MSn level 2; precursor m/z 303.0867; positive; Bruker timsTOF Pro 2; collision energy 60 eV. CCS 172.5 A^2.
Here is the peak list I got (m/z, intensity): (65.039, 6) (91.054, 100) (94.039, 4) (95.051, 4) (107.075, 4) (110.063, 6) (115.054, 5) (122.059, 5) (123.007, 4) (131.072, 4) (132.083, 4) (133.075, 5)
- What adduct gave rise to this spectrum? [M+Na]+
- Main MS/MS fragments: 133.075 C6H10N2Na+; 132.083 C9H10N+; 110.063 C6H8NO+; 107.075 C7H9N+; 95.051 C6H7O+; 94.039 C4H7NaO+; 91.054 C7H7+; 65.039 C5H5+
- Propose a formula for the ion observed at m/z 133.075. C6H10N2Na+
- Give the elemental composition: C14H17ClN2O2
- Ring/double-bond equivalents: 7
- Functional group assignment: amide, lactam, benzene ring, aryl chloride
- What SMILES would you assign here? Cc1c(Cl)cccc1C(=O)NCC1CCCC(=O)N1
